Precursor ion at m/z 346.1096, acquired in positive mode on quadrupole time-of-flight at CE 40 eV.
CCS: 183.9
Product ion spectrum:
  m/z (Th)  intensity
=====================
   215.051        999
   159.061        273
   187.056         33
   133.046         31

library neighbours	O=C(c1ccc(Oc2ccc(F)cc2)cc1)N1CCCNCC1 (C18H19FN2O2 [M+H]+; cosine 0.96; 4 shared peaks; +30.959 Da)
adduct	[M+H]+
formula	C18H16FNO5
smiles	O=C(O)C1COCCN1C(=O)c1ccc(Oc2cccc(F)c2)cc1
